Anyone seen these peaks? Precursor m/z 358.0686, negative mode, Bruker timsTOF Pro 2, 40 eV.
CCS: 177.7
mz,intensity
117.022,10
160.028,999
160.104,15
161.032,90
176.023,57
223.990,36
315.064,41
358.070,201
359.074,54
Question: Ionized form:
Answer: [M-H]-
Question: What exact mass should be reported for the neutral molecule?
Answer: 359.0751
Question: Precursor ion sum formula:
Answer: C14H14F2N3O4S-
Question: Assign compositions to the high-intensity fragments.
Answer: 160.028 C8H4N2O2-
Question: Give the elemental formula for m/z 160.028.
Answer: C8H4N2O2-
Question: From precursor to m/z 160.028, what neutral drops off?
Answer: C6H10F2NO2S
Question: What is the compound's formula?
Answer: C14H15F2N3O4S
Question: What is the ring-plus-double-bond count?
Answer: 8
Question: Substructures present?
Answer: sulfonamide; benzene ring; piperidine; pyrimidine
Question: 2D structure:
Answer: O=c1[nH]c(=O)c2cc(S(=O)(=O)N3CCC(C(F)F)CC3)ccc2[nH]1
